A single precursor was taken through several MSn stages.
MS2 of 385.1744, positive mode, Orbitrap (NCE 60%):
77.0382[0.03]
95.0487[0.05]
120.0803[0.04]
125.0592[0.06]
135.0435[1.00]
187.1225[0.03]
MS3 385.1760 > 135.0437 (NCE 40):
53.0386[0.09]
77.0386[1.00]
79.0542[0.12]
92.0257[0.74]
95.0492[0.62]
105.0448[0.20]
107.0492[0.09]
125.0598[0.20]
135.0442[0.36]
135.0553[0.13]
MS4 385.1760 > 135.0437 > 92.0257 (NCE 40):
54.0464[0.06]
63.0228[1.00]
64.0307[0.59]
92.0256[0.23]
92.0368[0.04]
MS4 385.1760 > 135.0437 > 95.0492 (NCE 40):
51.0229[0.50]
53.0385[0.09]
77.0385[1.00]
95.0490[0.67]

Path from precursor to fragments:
C21H25N2O5+ -(C13H18N2O3)-> C8H7O2+ -(C2H3O)-> C6H4O+
C21H25N2O5+ -(C13H18N2O3)-> C8H7O2+ -(C2O)-> C6H7O+
Which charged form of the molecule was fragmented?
[M+H]+
Best-fit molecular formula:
C21H24N2O5
Canonical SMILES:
COc1ccc(C(=O)NCCCC(=O)NC(Cc2ccccc2)C(=O)O)cc1
